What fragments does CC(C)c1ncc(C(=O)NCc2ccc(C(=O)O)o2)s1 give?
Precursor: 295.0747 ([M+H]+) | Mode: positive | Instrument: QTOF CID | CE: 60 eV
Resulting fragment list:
#Peak m/z	height
69.0339	6
79.0185	37
83.9907	10
86.0067	10
94.0658	5
97.0290	18
112.0220	100
113.0294	80
125.0228	11
126.0376	13
128.0534	20
155.0278	10
156.0366	7
171.0598	5
CCS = 167.6
